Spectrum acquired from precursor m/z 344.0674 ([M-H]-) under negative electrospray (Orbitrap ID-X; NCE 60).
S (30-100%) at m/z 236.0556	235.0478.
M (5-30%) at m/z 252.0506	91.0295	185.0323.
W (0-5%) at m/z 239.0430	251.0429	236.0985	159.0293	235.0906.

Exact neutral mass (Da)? 345.0759. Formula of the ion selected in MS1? C14H13F3N3O2S-. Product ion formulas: 235.0478 C12H6F3N2-, 91.0295 C5H3N2-. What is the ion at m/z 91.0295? C5H3N2-. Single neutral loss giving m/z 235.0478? C2H7NO2S. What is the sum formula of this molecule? C14H14F3N3O2S. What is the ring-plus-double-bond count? 8. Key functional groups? aniline nitrogen; sulfonamide; benzene ring; pyridine; trifluoromethyl. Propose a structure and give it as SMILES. CN(C)S(=O)(=O)c1ccc(Nc2cccc(C(F)(F)F)c2)nc1.
